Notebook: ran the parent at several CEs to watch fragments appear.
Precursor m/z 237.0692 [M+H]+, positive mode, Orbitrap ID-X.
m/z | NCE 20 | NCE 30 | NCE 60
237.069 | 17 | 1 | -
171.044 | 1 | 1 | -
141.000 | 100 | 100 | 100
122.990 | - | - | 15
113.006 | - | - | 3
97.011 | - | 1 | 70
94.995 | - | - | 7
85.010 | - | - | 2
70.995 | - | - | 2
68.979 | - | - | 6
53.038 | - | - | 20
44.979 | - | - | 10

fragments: 141.000 C6H5O2S+, 122.990 C6H3OS+, 97.011 C5H5S+
formula: C11H12N2O2S
smiles: Cc1cc(C)n(Cc2csc(C(=O)O)c2)n1
